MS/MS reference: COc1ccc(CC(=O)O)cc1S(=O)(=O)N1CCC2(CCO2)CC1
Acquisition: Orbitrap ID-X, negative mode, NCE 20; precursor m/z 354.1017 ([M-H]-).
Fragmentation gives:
Large at m/z 295.089 [C14H17NO4S-], 327.079 [C14H17NO6S-].
Medium at m/z 310.112 [C15H20NO4S-].
Small at m/z 296.097 [C14H18NO4S-].
